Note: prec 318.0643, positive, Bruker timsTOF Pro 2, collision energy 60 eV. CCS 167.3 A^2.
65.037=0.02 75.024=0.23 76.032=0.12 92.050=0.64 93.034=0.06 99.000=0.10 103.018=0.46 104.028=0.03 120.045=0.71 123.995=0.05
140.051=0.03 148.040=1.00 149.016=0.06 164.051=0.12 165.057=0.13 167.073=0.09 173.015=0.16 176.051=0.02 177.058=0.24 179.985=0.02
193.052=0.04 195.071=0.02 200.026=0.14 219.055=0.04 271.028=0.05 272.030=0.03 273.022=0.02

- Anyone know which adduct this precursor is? [M+H]+
- Neutral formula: C15H12ClN3O3
- Main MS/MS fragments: 148.040 C8H6NO2+, 120.045 C7H6NO+, 103.018 C7H3O+, 92.050 C6H6N+, 75.024 C6H3+
- What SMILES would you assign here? NC(=O)c1cccc(C(=O)Nc2ccc(Cl)c(C(N)=O)c2)c1
